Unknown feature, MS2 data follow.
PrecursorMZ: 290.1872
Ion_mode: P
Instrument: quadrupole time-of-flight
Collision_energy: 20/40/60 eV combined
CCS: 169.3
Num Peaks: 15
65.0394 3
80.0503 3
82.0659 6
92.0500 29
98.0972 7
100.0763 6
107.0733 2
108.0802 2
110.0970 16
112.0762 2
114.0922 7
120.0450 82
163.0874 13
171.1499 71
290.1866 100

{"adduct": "[M+H]+", "formula": "C16H23N3O2", "groups": "amide, tertiary amine, pyridine, piperidine, morpholine", "smiles": "CCN1CCC2C(C1)OCCN2C(=O)Cc1cccnc1"}
